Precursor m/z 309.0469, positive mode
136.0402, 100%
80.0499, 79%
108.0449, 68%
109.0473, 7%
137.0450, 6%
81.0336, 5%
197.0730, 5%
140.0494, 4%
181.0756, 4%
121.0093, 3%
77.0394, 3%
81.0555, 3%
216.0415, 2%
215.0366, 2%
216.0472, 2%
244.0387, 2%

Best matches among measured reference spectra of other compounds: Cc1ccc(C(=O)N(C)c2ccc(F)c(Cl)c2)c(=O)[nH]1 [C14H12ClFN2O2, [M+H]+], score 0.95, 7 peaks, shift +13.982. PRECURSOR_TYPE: [M+H]+. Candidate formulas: C8H17FO7S2 (-1.1 ppm), C10H11F6O2P (-1.5 ppm), C14H13ClN2O2S (+3.2 ppm), C7H15F2N2O5PS (-3.6 ppm), C11H14ClF5S (-9.3 ppm); 88 CHNOPSFCl formulas within 10 ppm. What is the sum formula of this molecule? C14H13ClN2O2S. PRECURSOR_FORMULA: C14H14ClN2O2S+. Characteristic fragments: 77.0394 = phenyl. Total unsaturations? 9. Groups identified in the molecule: amide, thioether, benzene ring, pyridine, aryl chloride. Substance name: N-[3-chloro-4-(methylsulfanyl)phenyl]-6-methyl-2-oxo-1,2-dihydropyridine-3-carboxamide. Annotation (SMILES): CSc1ccc(NC(=O)c2ccc(C)[nH]c2=O)cc1Cl. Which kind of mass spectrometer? Bruker timsTOF Pro 2. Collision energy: 60 eV. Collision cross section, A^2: 172.4.
